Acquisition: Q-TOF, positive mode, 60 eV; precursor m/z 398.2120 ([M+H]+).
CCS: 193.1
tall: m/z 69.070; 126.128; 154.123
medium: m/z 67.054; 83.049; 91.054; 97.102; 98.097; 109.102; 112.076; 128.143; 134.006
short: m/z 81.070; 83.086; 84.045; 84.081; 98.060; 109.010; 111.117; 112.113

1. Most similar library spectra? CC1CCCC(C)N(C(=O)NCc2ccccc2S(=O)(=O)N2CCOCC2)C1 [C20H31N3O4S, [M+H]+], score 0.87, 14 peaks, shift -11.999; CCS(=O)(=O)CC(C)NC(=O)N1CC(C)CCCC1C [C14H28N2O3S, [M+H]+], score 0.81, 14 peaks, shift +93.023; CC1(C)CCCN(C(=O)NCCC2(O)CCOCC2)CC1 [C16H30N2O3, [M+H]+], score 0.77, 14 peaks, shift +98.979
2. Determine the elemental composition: C19H31N3O4S
3. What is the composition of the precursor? C19H32N3O4S+
4. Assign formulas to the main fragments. 154.123 C9H16NO+; 128.143 C8H18N+; 126.128 C8H16N+; 98.097 C6H12N+; 69.070 C5H9+
5. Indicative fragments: 91.054 = benzyl/tropylium
6. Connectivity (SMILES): C(NC(=O)N1CC(CC)CCC1C)c1ccccc1S(=O)(=O)N(C)CCO
7. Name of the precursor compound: rac-(2R,5R)-5-ethyl-N-({2-[(2-hydroxyethyl)(methyl)sulfamoyl]phenyl}methyl)-2-methylpiperidine-1-carboxamide
